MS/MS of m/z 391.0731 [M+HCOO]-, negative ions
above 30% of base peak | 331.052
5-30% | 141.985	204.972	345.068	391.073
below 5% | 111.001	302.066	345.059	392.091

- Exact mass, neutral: 346.0754
- Predicted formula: C14H19ClN2O4S
- Precursor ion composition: C15H20ClN2O6S-
- Groups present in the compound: amide, methoxy, sulfonamide, benzene ring, piperidine, aryl chloride
- Suggested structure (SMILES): COc1ccc(S(=O)(=O)N2CCCC(CC(N)=O)C2)cc1Cl
- Instrument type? Bruker timsTOF Pro 2
- Energy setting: 20/40/60 eV combined
- CCS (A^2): 183.1
